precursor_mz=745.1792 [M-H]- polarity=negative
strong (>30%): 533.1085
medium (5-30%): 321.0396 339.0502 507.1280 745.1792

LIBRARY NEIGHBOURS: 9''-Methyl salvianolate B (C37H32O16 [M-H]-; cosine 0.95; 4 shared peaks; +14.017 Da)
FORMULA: C38H34O16
PRECURSOR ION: C38H33O16-
NP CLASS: Shikimates and Phenylpropanoids > Lignans
SMILES: COC(=O)C(Cc1ccc(O)c(O)c1)OC(=O)C=Cc1ccc(O)c2c1C(C(=O)OC(Cc1ccc(O)c(O)c1)C(=O)OC)C(c1ccc(O)c(O)c1)O2
NAME: Dimethyl lithospermate B
REPORTED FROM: Salvia przewalskii, Cynoglossum stylosum
INSTRUMENT: Orbitrap ID-X
COLLISION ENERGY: NCE 20
